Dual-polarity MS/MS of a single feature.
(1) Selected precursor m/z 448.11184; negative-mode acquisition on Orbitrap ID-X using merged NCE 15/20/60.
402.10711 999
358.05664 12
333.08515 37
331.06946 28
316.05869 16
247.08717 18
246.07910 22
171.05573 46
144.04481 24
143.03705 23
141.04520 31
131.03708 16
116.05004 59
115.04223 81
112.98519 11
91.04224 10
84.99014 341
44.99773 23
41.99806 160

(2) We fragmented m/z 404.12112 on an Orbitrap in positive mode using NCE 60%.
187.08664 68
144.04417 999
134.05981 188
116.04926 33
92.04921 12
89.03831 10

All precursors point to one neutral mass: 403.1136 from 448.11184 as [M+HCOO]-, 403.1138 from 404.12112 as [M+H]+.
{"formula": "C20H16F3N3O3", "fragments": "from the [M+H]+ precursor, 187.08664 C11H11N2O+; 144.04417 C9H6NO+; 134.05981 C8H8NO+; 116.04926 C8H6N+", "smiles": "O=C1NCCN(C(=O)c2ccc3cc[nH]c3c2)C1c1ccc(OC(F)(F)F)cc1"}
